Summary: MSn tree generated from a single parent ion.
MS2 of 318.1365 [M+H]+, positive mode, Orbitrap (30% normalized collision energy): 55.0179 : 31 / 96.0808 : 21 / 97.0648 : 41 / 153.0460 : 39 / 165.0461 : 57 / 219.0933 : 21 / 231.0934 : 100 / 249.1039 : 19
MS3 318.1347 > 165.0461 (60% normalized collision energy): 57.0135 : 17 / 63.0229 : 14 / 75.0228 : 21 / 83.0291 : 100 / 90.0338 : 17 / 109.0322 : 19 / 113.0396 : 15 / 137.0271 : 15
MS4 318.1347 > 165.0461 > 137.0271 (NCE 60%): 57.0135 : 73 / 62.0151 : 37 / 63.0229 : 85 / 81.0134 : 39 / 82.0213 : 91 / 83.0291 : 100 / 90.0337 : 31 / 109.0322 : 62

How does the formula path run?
C15H17FN5O2+ -(C7H11N3O)-> C8H6FN2O+ -(CH2N)-> C7H4FNO+
Based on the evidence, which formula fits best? C15H16FN5O2. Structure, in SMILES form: OC1(Cn2ccnn2)CCN(c2nc3c(F)cccc3o2)CC1.
